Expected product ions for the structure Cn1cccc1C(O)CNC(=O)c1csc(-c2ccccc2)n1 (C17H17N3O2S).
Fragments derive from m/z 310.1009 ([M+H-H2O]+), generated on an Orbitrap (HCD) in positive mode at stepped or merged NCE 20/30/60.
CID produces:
{56.9792|8 106.0649|2 116.0493|7 122.0836|3 133.0105|2 145.0759|6 156.0679|2 160.0213|28 174.0245|6 188.0526|2 189.0479|15 281.0743|6 292.0902|100 310.1009|17}
